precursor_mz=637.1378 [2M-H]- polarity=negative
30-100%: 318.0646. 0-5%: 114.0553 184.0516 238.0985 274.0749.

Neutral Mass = 319.0724
Formula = C15H14ClN3O3
Fragments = 318.0646 C15H13ClN3O3-, 274.0749 C14H13ClN3O-, 238.0985 C14H12N3O-, 184.0516 C10H6N3O-, 114.0553 C5H8NO2-
Groups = carboxylic acid; amide; benzene ring; pyrrolidine; pyrazole; aryl chloride
Smiles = O=C(O)C1CCN(C(=O)c2c[nH]nc2-c2ccccc2Cl)C1
Instrument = Bruker timsTOF Pro 2
Collision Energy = 20/40/60 eV combined
Ccs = 235.5
